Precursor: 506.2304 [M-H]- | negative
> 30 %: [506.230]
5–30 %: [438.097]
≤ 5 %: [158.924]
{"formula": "C26H30FN7O3", "smiles": "CCN(CCO)CCCOc1ccc2c(Nc3cc(CC(=O)Nc4cccc(F)c4)[nH]n3)ncnc2c1", "name": "barasertib-HQPA", "instrument": "Orbitrap ID-X", "collision_energy": "NCE 20"}
